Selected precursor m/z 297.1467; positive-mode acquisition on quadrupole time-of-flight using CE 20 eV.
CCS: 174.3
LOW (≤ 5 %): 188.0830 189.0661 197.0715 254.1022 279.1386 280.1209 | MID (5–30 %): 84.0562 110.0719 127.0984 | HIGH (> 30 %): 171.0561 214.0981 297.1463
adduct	[M+H]+
formula	C15H16N6O
groups	amide; benzene ring; pyrazole
smiles	CC(NC(=O)c1cc(-c2ccccc2)[nH]n1)c1nncn1C
